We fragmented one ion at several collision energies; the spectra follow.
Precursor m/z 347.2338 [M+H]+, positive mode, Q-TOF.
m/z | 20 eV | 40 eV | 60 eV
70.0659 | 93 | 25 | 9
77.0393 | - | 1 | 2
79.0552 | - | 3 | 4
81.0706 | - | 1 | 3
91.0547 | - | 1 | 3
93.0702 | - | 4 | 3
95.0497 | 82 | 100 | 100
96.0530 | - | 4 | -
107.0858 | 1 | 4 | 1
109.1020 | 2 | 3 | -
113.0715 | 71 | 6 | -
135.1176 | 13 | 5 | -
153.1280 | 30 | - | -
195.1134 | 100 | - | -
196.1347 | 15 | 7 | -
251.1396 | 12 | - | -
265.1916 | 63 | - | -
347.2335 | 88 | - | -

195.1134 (C10H15N2O2+) dominates at low energy and 95.0497 (C6H7O+) at high energy.
{"formula": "C20H30N2O3", "smiles": "Cc1ccc(CN(C(=O)NC2CCOC3(CCCCC3)C2)C2CC2)o1"}
